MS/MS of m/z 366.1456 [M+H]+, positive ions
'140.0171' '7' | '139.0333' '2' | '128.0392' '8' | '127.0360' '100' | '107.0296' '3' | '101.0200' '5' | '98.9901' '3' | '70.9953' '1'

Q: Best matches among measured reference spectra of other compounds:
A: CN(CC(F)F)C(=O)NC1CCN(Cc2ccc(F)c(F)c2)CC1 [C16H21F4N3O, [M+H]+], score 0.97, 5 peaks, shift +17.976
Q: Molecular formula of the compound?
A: C18H21F2N3OS
Q: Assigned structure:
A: Cc1nc(C(=O)NC2CCN(Cc3ccc(F)c(F)c3)CC2)c(C)s1
Q: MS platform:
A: Bruker timsTOF Pro 2
Q: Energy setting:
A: 60 eV
Q: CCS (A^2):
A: 185.2
